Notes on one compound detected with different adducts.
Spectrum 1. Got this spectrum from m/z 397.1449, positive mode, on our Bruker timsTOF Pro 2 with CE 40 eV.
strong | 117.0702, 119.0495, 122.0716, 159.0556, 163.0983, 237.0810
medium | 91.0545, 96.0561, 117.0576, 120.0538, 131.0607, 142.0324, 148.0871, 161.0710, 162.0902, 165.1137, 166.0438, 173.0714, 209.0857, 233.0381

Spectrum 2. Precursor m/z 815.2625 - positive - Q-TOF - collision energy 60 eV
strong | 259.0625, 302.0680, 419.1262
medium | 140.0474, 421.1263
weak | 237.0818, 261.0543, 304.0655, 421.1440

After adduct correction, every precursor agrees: 396.1376 from 397.1449 as [M+H]+; 396.1366 from 815.2625 as [2M+Na]+.
Identify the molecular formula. C19H20N6O2S. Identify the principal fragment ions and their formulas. from the [2M+Na]+ precursor, 419.1262 C19H20N6NaO2S+; 259.0625 C10H12N4NaOS+. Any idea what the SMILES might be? C1CN(c2ncccn2)CCN1C(=O)CSc1nnc(-c2ccc(C)cc2)o1.
